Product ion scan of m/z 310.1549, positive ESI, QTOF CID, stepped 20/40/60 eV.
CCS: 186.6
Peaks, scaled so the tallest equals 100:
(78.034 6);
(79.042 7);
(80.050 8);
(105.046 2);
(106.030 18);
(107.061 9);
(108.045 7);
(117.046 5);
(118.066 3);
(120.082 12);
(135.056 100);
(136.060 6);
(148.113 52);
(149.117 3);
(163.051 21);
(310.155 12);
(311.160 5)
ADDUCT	[M+H-H2O]+
FORMULA	C18H21N3O3
SMILES	Cc1ccccc1CN(C)C(=O)Cn1cnc2c(c1=O)COCC2
